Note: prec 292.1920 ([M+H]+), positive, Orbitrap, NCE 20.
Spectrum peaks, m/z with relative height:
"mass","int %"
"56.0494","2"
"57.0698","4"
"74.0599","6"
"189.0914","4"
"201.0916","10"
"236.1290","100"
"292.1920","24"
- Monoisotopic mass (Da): 291.1834
- Precursor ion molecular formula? C17H26NO3+
- Assigned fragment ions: 236.1290 C13H18NO3+, 201.0916 C13H13O2+, 189.0914 C12H13O2+, 74.0599 C3H8NO+, 57.0698 C4H9+
- Fragment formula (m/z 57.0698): C4H9+
- Losses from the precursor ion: C4H8 (butene) to 236.1290
- Key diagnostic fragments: 57.0698 = butyl cation
- Assigned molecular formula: C17H25NO3
- How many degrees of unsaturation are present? 6
- What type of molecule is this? Tetralins
- Predicted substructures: ketone, alcohol, secondary amine, benzene ring
- Best-matching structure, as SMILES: CC(C)(C)NCC(O)COc1cccc2c1CCCC2=O
- Assigned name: Levobunolol
